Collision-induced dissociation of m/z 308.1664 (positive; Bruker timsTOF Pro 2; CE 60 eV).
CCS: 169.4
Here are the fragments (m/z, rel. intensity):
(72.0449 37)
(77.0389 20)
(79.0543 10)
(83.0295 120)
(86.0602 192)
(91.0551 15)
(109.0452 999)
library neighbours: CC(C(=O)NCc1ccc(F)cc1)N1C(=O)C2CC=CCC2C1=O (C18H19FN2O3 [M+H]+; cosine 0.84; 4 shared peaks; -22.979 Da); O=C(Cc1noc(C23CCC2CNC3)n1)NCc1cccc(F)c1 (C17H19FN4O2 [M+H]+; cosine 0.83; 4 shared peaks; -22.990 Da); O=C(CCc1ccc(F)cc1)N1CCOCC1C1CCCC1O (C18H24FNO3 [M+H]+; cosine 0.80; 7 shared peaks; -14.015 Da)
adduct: [M+H]+
neutral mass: 307.1584
formula: C17H22FNO3
smiles: O=C(Cc1ccc(F)cc1)N1CCOCC1C1CCCC1O
